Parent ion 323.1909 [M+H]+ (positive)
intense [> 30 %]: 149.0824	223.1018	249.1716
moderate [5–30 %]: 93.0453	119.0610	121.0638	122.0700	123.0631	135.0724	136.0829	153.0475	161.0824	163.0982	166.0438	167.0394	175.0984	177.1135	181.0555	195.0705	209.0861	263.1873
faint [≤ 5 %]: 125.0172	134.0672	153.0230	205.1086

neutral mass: 322.1827
formula: C16H26N4OS
fragments: 249.1716 C13H21N4O+, 223.1018 C10H15N4S+, 149.0824 C7H9N4+
groups: thioether, morpholine, pyrimidine
smiles: CC(C)(C)C1CN(c2cc(N3CCSCC3)ncn2)CCO1
name: 2-tert-butyl-4-[6-(thiomorpholin-4-yl)pyrimidin-4-yl]morpholine
instrument: Bruker timsTOF Pro 2
collision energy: 60 eV
ccs: 185.7
